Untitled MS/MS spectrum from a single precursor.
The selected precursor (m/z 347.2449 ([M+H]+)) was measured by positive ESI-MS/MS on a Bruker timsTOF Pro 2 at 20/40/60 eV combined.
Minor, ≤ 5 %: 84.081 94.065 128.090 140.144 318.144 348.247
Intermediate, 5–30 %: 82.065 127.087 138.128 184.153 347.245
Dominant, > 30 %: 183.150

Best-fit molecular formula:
C19H30N4O2
What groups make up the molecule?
amide, tertiary amine, urea, benzene ring, pyrrolidine
Predicted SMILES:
CC(C)CN1CCC(CNC(=O)NCCC(=O)Nc2ccccc2)C1
Compound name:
3-[({[1-(2-methylpropyl)pyrrolidin-3-yl]methyl}carbamoyl)amino]-N-phenylpropanamide
